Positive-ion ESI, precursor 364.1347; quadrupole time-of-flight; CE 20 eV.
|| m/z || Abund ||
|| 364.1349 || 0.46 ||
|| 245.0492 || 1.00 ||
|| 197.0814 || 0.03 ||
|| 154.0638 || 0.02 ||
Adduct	[M+Na]+
Candidate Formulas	C20H23NO2S (+1.6 ppm), C7H20ClF4N9 (-3.4 ppm), C11H23N3O9 (+6.0 ppm); 51 CHNOPSFCl formulas within 10 ppm
Formula	C20H23NO2S
Smiles	Cc1ccc(C)c(CS(=O)CC(=O)N2CCc3ccccc3C2)c1
